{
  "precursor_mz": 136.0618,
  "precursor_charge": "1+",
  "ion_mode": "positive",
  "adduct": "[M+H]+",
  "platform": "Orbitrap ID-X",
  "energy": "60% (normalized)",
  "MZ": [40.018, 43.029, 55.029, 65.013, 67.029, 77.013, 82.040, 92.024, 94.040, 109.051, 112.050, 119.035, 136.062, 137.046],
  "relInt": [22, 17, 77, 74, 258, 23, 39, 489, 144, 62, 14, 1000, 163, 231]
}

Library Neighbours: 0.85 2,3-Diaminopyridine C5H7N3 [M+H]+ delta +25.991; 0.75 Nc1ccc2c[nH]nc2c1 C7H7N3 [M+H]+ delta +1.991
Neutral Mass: 135.0545
Formula: C5H5N5
Precursor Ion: C5H6N5+
Neutral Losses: H3N (ammonia) to 119.035
Class: Imidazopyrimidines / Purines and purine derivatives
Np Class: Alkaloids > Pseudoalkaloids
Name: adenine
Smiles: Nc1ncnc2nc[nH]c12
Reported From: Homo sapiens, Escherichia coli, among others
